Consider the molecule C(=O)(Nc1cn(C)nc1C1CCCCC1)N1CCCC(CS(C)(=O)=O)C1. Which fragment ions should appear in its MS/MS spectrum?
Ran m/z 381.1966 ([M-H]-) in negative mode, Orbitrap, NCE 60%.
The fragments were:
- >30%: 63.962 [O2S-]	78.985 [CH3O2S-]
- 5-30%: 95.025
- <5%: 67.030 [C3H3N2-]	141.001 [C6H5O2S-]
